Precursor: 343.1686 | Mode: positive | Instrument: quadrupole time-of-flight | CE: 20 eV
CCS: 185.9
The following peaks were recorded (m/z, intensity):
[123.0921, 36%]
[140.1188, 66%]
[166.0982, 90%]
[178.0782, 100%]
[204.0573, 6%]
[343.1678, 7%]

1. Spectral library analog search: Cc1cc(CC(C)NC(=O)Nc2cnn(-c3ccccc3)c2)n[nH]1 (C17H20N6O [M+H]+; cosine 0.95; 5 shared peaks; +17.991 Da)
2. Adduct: [M+H]+
3. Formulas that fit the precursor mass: C24H22O2 (-1.9 ppm), C17H19FN6O (+2.6 ppm), C18H28Cl2N2 (-4.8 ppm), C17H27O5P (+5.0 ppm); 55 CHNOPSFCl formulas within 10 ppm
4. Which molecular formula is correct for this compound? C17H19FN6O
5. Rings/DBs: 11
6. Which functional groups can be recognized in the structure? urea; benzene ring; pyrazole; aryl fluoride
7. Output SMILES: Cc1cc(CC(C)NC(=O)Nc2cnn(-c3ccccc3F)c2)n[nH]1
